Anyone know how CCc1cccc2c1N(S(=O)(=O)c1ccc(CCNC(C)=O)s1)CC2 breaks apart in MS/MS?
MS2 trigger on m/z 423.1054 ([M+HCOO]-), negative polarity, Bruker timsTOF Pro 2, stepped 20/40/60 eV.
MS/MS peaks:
96.004 28 C5H4S- | 97.011 8 C5H5S- | 109.012 4 C6H5S- | 146.097 32 C10H12N- | 159.966 35 C5H4O2S2- | 166.032 8 C8H8NOS- | 168.048 45 C8H10NOS- | 231.006 3 | 232.011 100 C8H10NO3S2- | 242.101 14 | 306.063 37 C15H16NO2S2- | 326.102 2 | 377.099 25 C18H21N2O3S2- | 423.106 21
CCS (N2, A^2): 191.4
